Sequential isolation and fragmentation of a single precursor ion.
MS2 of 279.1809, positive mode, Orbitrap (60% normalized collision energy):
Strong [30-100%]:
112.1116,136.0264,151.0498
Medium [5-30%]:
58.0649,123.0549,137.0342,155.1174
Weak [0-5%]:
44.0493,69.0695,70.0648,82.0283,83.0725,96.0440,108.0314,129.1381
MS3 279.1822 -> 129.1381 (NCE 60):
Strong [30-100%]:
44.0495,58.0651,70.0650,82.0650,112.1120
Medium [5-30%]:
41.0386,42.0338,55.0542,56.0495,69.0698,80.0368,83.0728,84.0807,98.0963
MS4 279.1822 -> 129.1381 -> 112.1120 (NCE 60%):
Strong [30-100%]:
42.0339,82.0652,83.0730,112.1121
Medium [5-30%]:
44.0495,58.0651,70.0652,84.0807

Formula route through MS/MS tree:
C14H23N4O2+ -(C7H6N2O2)-> C7H17N2+ -(H3N)-> C7H14N+
What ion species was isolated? [M+H]+
Which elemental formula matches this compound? C14H22N4O2
What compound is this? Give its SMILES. COc1ccc(NC(=O)NCC2CCN(C)CC2)cn1
